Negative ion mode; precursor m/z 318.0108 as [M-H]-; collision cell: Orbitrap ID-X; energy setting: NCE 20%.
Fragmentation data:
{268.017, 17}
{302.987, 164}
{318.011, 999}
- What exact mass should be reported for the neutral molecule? 319.0182
- Formula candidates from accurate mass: C14H10ClN3O2S (-0.5 ppm), C9H7F2N5O4S (-1.9 ppm), C8H5F3N7O2P (-4.3 ppm), C9H5ClF3N7O (-4.8 ppm); 38 CHNOPSFCl formulas within 5 ppm
- Formula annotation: C14H10ClN3O2S
- Peak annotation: 302.987 C13H6ClN3O2S-
- What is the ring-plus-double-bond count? 11
- Output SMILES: COc1ccc2nc(NC(=O)c3cccnc3Cl)sc2c1
